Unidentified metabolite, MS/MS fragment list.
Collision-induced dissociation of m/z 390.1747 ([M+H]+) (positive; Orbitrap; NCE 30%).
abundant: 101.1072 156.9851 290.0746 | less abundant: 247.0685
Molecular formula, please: C21H25ClFN3O. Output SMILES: Cc1ccc(C(CNC(=O)c2c(F)cccc2Cl)N2CCN(C)CC2)cc1.
